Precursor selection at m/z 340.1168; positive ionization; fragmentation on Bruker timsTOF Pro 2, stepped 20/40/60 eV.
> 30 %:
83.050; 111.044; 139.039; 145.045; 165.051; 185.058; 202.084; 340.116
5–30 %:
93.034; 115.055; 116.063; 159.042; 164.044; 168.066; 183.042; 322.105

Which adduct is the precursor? [M+H]+
Proposed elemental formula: C17H16F3NO3
Propose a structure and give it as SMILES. O=C(O)C12CC(C(=O)NC3CC3c3ccc(C(F)(F)F)cc3)(C1)C2
What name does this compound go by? rac-3-{[(1R,2S)-2-[4-(trifluoromethyl)phenyl]cyclopropyl]carbamoyl}bicyclo[1.1.1]pentane-1-carboxylic acid
